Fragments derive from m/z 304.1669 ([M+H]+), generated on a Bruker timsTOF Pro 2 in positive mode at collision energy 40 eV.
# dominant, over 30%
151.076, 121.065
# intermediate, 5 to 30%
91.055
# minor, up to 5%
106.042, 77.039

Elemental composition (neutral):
C16H21N3O3
Tentative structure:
COc1ccc(CN2CCC(c3nc(C)no3)C2)c(OC)c1
